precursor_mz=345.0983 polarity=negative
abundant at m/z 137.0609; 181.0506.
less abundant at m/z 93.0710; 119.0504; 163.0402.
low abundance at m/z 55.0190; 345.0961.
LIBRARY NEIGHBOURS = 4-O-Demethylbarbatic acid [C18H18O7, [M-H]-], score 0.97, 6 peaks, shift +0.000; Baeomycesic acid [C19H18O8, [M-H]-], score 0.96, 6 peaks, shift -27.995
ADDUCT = [M-H]-
FORMULA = C18H18O7
RDBE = 10
CLASS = Depsides and depsidones
SMILES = Cc1cc(C(=O)Oc2c(C)cc(C(=O)O)c(O)c2C)c(O)c(C)c1O
INSTRUMENT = Orbitrap ID-X
COLLISION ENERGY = merged NCE 15/20/60
